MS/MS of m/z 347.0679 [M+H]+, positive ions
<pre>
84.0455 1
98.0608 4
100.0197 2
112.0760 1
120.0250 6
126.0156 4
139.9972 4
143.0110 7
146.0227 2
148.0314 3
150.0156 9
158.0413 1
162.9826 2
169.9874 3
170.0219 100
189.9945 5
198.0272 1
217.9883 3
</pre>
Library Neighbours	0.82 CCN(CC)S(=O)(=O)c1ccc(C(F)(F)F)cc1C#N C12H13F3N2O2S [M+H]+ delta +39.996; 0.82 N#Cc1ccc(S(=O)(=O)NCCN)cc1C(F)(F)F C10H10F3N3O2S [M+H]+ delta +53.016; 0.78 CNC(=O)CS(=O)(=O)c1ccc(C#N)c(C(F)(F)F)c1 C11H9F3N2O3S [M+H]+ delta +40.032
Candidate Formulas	C22H9F3O (+0.2 ppm), C8H13ClF2N6O5 (+0.6 ppm), C14H13F3N2O3S (+2.1 ppm), C22H15ClS (+6.7 ppm), C13H12F6O4 (-9.7 ppm); 127 CHNOPSFCl formulas within 10 ppm
Formula	C14H13F3N2O3S
Smiles	CC(C(=O)NC1CC1)S(=O)(=O)c1ccc(C#N)c(C(F)(F)F)c1
Name	2-[4-cyano-3-(trifluoromethyl)benzenesulfonyl]-N-cyclopropylpropanamide
Instrument	Bruker timsTOF Pro 2
Collision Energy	60 eV
Ccs	176.5
